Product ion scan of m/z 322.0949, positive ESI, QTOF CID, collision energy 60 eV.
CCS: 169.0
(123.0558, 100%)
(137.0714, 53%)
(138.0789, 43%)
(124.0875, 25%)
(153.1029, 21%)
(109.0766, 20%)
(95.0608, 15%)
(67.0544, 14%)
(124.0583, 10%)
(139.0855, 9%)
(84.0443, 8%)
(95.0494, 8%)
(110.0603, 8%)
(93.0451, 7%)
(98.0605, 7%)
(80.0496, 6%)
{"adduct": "[M+H]+", "neutral_mass": "321.0871", "candidate_formulas": "C10H17Cl2N7O (+1.4 ppm), C11H14F3N5OS (+1.6 ppm), C8H13ClFN9O2 (+3.6 ppm); 66 CHNOPSFCl formulas within 10 ppm", "formula": "C11H14F3N5OS", "smiles": "CCc1nn(C)c(OC)c1CNc1nnc(C(F)(F)F)s1", "name": "N-[(3-ethyl-5-methoxy-1-methyl-1H-pyrazol-4-yl)methyl]-5-(trifluoromethyl)-1,3,4-thiadiazol-2-amine"}
